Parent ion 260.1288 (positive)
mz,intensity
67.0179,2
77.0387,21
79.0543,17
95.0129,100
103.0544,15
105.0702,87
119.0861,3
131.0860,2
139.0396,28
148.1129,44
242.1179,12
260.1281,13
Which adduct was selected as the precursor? [M+H]+
Proposed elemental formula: C15H17NO3
Substructures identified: amide; alcohol; benzene ring; furan
Give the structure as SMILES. O=C(c1ccoc1)N(CCO)CCc1ccccc1
Can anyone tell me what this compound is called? N-(2-hydroxyethyl)-N-(2-phenylethyl)furan-3-carboxamide
Instrument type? Bruker timsTOF Pro 2
Energy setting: 20/40/60 eV combined
CCS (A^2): 154.3
